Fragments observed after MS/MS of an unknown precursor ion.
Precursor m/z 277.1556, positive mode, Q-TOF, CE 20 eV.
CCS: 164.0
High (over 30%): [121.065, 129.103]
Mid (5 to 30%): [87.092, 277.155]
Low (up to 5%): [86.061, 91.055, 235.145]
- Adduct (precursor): [M+H]+
- Anyone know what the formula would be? C15H20N2O3
- Structure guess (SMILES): COc1ccccc1CC(=O)N1CCN(C(C)=O)CC1
